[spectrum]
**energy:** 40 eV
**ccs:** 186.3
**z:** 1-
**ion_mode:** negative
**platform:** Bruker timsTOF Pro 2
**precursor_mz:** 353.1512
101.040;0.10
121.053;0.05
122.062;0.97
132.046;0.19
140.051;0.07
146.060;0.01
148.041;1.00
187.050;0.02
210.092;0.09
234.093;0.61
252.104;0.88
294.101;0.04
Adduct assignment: [M-H]-. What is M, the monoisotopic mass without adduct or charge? 354.1580. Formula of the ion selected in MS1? C20H21N2O4-. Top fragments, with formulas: 252.104 C16H14NO2-, 234.093 C16H12NO-, 148.041 C8H6NO2-, 132.046 C8H6NO-, 122.062 C7H8NO-. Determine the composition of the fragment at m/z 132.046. C8H6NO-. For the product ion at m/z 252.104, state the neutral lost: C4H7NO2. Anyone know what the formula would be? C20H22N2O4. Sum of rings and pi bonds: 11. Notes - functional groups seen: amide; phenol; carbamate; benzene ring. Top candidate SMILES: Cc1ccc(O)c(NC(=O)C(Cc2ccccc2)N2CCCOC2=O)c1.
